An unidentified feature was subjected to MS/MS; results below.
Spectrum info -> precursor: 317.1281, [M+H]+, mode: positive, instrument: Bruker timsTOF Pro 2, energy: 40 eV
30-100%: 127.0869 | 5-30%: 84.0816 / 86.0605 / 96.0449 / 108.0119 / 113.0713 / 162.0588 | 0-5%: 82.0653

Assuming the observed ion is [M+H]+, M is 317.1281 - 1.0073 = 316.1208 Da.
54 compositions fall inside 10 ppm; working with C12H20N4O4S (+0.9 ppm; RDBE 5).
Which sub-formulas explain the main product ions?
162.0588 C6H12NO2S+, loss of C6H9N3O2
127.0869 C6H11N2O+, loss of C6H10N2O3S
113.0713 C5H9N2O+, loss of C7H12N2O3S
108.0119 C2H6NO2S+, loss of C10H15N3O2
96.0449 C5H6NO+, loss of C7H15N3O3S
86.0605 C4H8NO+, loss of C8H13N3O3S
84.0816 C5H10N+, loss of C7H11N3O4S
82.0653 C5H8N+, loss of C7H13N3O4S
Fragment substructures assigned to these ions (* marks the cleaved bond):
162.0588 *CC1CCCN1S(C)(=O)=O
127.0869 *C(=O)NCC1CCCN1*
113.0713 *Nc1c(C)noc1C
108.0119 *CN(*)S(C)(=O)=O
Structure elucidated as Cc1noc(C)c1NC(=O)NCC1CCCN1S(C)(=O)=O; its formula is C12H20N4O4S.
